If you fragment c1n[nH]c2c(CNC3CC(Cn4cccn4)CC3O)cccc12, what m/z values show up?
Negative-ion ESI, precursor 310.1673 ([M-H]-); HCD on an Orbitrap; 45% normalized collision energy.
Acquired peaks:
67.0299 Th / 88.8
117.0457 Th / 73.9
130.0535 Th / 39.2
131.0613 Th / 100.0
144.0565 Th / 19.7
146.0722 Th / 56.4
172.0878 Th / 2.7
224.1192 Th / 2.9
242.1305 Th / 2.5
290.1418 Th / 2.9
292.1573 Th / 2.6
310.1677 Th / 21.7
